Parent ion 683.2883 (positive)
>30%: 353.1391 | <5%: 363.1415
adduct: [2M+Na]+
neutral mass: 330.1492
formula: C17H19FN4O2
precursor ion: C34H38F2N8NaO4+
instrument: Bruker timsTOF Pro 2
collision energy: 40 eV
ccs: 258.3
